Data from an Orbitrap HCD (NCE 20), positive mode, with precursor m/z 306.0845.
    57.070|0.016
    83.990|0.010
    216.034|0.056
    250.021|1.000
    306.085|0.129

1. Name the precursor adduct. [M+H]+
2. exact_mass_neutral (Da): 305.0769
3. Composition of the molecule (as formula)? C13H15N5S2
4. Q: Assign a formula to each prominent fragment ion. 250.021 C9H8N5S2+; 216.034 C9H6N5S+
5. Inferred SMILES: CC(C)(C)SCc1nnc2sc(-c3cccnc3)nn12
